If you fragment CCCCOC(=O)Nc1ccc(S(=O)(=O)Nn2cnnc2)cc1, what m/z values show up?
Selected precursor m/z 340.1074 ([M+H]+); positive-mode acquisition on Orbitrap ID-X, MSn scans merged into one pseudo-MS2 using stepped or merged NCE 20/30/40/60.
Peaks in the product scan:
340.107 28
207.113 18
151.050 7
107.060 100
80.049 54
70.040 19
57.070 22
53.039 24
